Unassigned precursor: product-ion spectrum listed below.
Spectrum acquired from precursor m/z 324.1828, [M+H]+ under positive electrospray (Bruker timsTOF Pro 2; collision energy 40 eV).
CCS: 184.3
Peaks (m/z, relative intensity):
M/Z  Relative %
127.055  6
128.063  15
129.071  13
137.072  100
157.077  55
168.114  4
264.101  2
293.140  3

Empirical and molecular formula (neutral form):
C18H21N5O
Assigned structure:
c1ccccc1-c1cc(CN(C)C(=O)c2cc(CC)n(C)n2)n[nH]1
